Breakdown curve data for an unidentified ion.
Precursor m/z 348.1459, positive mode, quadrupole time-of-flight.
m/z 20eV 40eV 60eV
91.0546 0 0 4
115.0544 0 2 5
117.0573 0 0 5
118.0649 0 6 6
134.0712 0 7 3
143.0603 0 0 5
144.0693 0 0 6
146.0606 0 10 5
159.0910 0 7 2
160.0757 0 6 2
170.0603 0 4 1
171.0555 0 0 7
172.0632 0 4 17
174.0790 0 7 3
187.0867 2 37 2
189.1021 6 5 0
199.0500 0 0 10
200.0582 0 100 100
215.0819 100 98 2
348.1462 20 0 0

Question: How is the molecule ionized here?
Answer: [M+H]+
Question: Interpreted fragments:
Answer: 215.0819 C12H11N2O2+, 187.0867 C11H11N2O+
Question: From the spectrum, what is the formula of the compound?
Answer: C19H17N5O2
Question: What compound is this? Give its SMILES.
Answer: COc1ccccc1-c1nn(C)cc1C(=O)Nc1cccc2cn[nH]c12
Question: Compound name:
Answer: N-(1H-indazol-7-yl)-3-(2-methoxyphenyl)-1-methyl-1H-pyrazole-4-carboxamide
